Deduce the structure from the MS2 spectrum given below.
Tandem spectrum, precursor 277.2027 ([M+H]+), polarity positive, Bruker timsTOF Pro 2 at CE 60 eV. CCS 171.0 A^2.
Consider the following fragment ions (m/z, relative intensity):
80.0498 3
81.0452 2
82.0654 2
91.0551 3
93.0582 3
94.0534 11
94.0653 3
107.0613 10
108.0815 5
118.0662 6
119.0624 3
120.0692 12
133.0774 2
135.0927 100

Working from [M+H]+: M = 277.2027 - 1.0073 = 276.1954 Da.
With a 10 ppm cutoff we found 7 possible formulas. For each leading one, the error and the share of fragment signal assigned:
C15H24N4O +1.5 ppm, 97%
C12H25FN4O2 -2.6 ppm, 7%
C8H21FN10 +7.1 ppm, 25%
Selected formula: C15H24N4O (error +1.5 ppm, RDBE 6).
Key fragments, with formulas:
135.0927 C8H11N2+, loss of C7H14N2O
120.0692 C7H8N2+, loss of C8H17N2O
118.0662 C8H8N+, loss of C7H17N3O
108.0815 C7H10N+, loss of C8H15N3O
107.0613 C6H7N2+, loss of C9H18N2O
94.0534 C5H6N2+, loss of C10H19N2O
93.0582 C6H7N+, loss of C9H18N3O
Observed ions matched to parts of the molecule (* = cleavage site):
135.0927 *Cc1cn2c(n1)CCCC2
120.0692 *c1cn2c(n1)CCCC2
Verdict: N-({5H,6H,7H,8H-imidazo[1,2-a]pyridin-2-yl}methyl)-3-methylpiperidine-1-carboxamide, formula C15H24N4O, SMILES CC1CCCN(C(=O)NCc2cn3c(n2)CCCC3)C1.
